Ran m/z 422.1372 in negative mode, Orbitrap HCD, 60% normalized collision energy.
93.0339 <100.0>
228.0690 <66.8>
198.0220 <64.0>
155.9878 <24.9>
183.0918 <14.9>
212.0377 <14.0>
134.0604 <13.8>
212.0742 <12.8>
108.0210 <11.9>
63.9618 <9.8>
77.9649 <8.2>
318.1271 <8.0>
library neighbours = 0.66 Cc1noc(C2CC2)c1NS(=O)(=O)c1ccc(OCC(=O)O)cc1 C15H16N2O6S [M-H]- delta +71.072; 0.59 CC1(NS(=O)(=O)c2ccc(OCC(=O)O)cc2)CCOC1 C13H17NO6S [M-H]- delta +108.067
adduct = [M+HCOO]-
formula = C18H23N3O4S
smiles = CCC(C)NS(=O)(=O)c1ccc(OCC(=O)NCc2ccncc2)cc1
